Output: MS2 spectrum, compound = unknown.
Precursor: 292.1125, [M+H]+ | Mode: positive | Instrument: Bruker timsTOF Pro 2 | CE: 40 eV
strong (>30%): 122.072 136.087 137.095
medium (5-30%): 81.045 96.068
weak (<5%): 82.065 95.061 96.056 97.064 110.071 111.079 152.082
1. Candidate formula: C14H17N3O2S
2. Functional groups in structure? benzene ring
3. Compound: 3-cyclopropyl-4-methyl-5-[(3-methylbenzenesulfonyl)methyl]-4H-1,2,4-triazole
4. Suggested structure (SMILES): Cc1cccc(S(=O)(=O)Cc2nnc(C3CC3)n2C)c1
